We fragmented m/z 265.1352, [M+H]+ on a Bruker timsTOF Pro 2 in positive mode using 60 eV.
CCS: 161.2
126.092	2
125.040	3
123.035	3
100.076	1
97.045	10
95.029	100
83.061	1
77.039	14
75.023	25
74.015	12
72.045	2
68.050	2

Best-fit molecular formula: C14H17FN2O2
What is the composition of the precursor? C14H18FN2O2+
Is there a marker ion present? 77.039 = phenyl
Structure, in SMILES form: CCN(CC(C)C#N)C(=O)COc1ccc(F)cc1
